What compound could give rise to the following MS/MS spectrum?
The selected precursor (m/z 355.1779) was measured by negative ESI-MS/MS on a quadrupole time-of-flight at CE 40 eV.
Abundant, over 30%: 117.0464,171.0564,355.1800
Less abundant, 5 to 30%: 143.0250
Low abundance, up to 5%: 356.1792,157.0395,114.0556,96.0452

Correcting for [M-H]-, the parent compound comes out at 355.1779 + 1.0073 = 356.1852 Da.
Of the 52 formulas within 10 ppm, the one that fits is C19H24N4O3 (+0.9 ppm, RDBE 10).
Main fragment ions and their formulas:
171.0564 C10H7N2O-, loss of C9H16N2O2
143.0250 C8H3N2O-, loss of C11H20N2O2
117.0464 C7H5N2-, loss of C12H18N2O3
Confirmed: N#Cc1ccc(NC(=O)CCN2CCN(C(=O)C3CCCO3)CC2)cc1 (C19H24N4O3).
Because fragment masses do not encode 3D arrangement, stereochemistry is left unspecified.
